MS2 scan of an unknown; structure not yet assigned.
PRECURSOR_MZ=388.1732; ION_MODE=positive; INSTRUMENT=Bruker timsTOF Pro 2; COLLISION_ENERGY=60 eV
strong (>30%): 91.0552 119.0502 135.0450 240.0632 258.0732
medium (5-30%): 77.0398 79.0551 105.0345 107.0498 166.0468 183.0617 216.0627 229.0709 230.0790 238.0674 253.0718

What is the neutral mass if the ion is [M+H]+? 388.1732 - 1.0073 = 387.1659 Da.
Candidates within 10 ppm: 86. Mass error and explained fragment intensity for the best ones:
C17H21N7O4 +1.1 ppm, 100%
C22H23F2NO3 +3.4 ppm, 100%
C16H25N3O8 +4.5 ppm, 100%
C22H23F2NO3 or C17H21N7O4? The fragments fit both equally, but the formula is C22H23F2NO3 (+3.4 ppm, RDBE 11).
Explaining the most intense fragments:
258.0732 C15H10F2NO+, loss of C7H14O2
240.0632 C15H8F2N+, loss of C7H16O3
230.0790 C14H10F2N+, loss of C8H14O3
216.0627 C13H8F2N+, loss of C9H16O3
166.0468 C9H6F2N+, loss of C13H18O3
Q: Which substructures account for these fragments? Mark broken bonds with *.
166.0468 *N1CCCc2cc(F)c(F)cc21
The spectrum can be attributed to 6,7-difluoro-1-{2-[(oxan-4-yloxy)methyl]benzoyl}-1,2,3,4-tetrahydroquinoline, C22H23F2NO3, O=C(c1ccccc1COC1CCOCC1)N1CCCc2cc(F)c(F)cc21.
